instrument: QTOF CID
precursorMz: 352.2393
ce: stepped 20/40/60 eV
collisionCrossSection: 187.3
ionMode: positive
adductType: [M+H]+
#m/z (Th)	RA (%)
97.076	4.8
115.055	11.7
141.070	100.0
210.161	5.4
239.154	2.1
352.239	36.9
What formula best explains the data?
C22H29N3O
Functional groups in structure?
amide; tertiary amine; benzene ring; piperazine
Candidate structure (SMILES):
C1CN(Cc2cccc3ccccc23)CCN1CC(=O)NC1CCCC1
